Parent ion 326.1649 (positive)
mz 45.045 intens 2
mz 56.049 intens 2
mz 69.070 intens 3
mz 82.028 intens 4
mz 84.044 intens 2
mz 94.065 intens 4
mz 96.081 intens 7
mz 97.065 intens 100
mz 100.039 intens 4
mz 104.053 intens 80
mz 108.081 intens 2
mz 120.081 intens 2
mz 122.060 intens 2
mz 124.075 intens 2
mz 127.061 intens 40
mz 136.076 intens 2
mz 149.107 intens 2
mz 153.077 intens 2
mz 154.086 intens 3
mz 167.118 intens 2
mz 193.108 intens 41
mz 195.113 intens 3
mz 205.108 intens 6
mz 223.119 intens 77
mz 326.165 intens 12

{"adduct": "[M+H]+", "candidate_formulas": "C12H17F2N9 (+0.4 ppm), C22H19N3 (-0.8 ppm), C14H23N5O2S (+1.2 ppm), C13H28ClN3O2S (-4.5 ppm); 16 CHNOPSFCl formulas within 5 ppm", "formula": "C14H23N5O2S", "instrument": "Orbitrap ID-X", "collision_energy": "NCE 30"}
